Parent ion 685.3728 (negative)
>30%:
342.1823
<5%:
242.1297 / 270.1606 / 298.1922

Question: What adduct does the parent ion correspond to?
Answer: [2M-H]-
Question: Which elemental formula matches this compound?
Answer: C19H25N3O3
Question: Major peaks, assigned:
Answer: 342.1823 C19H24N3O3-, 298.1922 C18H24N3O-, 270.1606 C16H20N3O-
Question: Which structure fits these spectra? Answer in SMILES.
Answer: c1ccccc1CN(C(=O)c1cn(C(C)(C)C)nc1C)C(C)C(=O)O
Question: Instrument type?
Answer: Bruker timsTOF Pro 2
Question: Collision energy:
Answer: 40 eV
Question: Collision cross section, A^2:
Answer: 268.7
